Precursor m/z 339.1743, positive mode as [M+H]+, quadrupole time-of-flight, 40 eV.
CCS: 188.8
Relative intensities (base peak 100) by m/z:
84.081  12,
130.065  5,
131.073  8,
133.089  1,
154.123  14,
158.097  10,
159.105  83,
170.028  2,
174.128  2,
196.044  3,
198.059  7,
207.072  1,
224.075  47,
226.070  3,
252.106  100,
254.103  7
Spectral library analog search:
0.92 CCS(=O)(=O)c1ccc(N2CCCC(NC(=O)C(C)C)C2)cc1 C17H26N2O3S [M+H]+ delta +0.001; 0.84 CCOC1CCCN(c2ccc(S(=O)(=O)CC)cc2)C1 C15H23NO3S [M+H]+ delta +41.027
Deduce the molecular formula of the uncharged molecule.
C17H26N2O3S
What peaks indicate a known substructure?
84.081 = tetrahydropyridinium (piperidine type)
Unsaturation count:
6
What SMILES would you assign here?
CCCC(=O)NC1CCCN(c2ccc(S(=O)(=O)CC)cc2)C1
